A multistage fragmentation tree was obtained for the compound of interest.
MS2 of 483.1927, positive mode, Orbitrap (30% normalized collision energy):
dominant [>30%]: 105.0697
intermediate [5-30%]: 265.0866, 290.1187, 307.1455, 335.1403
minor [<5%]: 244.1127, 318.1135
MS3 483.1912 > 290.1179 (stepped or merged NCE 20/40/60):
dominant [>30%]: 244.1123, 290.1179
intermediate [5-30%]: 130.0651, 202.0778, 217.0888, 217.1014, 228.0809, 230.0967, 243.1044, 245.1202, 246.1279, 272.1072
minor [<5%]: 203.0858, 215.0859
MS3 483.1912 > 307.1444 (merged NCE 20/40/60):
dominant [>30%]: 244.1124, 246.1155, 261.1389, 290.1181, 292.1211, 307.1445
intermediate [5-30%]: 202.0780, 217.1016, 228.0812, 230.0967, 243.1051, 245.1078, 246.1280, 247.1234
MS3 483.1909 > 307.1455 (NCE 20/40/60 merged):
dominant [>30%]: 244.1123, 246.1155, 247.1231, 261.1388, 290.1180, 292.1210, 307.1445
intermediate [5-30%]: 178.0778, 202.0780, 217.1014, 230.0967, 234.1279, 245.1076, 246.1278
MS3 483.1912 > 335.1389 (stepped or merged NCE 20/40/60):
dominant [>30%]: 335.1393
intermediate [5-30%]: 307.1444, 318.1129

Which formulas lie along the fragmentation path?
C29H27N2O5+ -(C10H11NO3)-> C19H16NO2+
C29H27N2O5+ -(C10H8O3)-> C19H19N2O2+
C29H27N2O5+ -(C10H8O3)-> C19H19N2O2+
C29H27N2O5+ -(C9H8O2)-> C20H19N2O3+
1. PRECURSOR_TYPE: [M+H]+
2. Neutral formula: C29H26N2O5
3. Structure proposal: Cc1noc(-c2ccc(-c3ccc(C4(C(=O)O)CC4)cc3)cc2)c1NC(=O)OC(C)c1ccccc1
